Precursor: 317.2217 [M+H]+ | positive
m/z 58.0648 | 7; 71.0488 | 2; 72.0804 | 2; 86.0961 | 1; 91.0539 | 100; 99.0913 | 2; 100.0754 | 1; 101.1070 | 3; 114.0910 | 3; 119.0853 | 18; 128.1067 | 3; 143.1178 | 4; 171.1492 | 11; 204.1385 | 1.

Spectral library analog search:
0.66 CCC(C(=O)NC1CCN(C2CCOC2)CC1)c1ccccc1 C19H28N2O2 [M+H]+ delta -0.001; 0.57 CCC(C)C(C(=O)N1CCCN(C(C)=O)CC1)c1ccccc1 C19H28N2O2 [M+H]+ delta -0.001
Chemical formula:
C19H28N2O2
Which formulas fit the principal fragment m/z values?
171.1492 C9H19N2O+, 143.1178 C7H15N2O+, 119.0853 C9H11+, 91.0539 C7H7+, 58.0648 C3H8N+
SMILES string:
CCC(C(=O)N1CCCN(C2CCOC2)CC1)c1ccccc1
MS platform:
Orbitrap ID-X
CE:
NCE 60%
